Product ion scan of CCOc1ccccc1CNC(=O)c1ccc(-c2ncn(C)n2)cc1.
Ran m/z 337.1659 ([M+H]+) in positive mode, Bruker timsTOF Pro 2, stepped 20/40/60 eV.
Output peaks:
<mz>77.040</mz><i>6</i>[C6H5+] <mz>79.055</mz><i>4</i>[C6H7+] <mz>91.055</mz><i>54</i>[C7H7+] <mz>107.050</mz><i>12</i>[C7H7O+] <mz>107.086</mz><i>10</i>[C8H11+]
<mz>115.055</mz><i>2</i>[C9H7+] <mz>117.045</mz><i>2</i> <mz>117.071</mz><i>3</i>[C9H9+] <mz>135.081</mz><i>100</i>[C9H11O+] <mz>158.072</mz><i>15</i>[C9H8N3+]
<mz>186.067</mz><i>33</i>[C10H8N3O+]
Ion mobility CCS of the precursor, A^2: 185.9
